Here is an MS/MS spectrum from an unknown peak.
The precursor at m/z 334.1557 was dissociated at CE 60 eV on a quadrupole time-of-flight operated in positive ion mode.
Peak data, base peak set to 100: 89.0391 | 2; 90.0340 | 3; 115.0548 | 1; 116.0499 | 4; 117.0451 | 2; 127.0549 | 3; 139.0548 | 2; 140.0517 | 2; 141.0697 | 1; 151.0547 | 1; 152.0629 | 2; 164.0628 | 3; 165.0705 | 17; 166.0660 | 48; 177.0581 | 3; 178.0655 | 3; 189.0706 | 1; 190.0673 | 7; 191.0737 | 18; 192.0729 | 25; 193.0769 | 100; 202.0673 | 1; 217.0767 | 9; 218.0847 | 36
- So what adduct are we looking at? [M+H]+
- What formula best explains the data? C20H19N3O2
- What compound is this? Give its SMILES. O=C(c1cccc(-n2nccc2-c2ccccc2)c1)N1CCOCC1
